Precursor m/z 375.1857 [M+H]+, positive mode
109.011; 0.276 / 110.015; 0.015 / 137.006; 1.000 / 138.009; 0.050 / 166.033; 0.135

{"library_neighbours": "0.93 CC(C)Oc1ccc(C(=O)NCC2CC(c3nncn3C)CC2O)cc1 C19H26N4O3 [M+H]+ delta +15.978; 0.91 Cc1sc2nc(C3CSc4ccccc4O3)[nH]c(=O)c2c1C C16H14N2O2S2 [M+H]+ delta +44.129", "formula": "C19H26N4O2S", "fragments": "166.033 C8H8NOS+; 137.006 C7H5OS+; 109.011 C6H5S+", "smiles": "CC(C)c1nc(C2CCCCCN2C(=O)c2cc3c(s2)CCNC3)no1", "name": "2-[5-(propan-2-yl)-1,2,4-oxadiazol-3-yl]-1-{4H,5H,6H,7H-thieno[3,2-c]pyridine-2-carbonyl}azepane", "instrument": "Bruker timsTOF Pro 2", "collision_energy": "60 eV", "ccs": "191.1"}
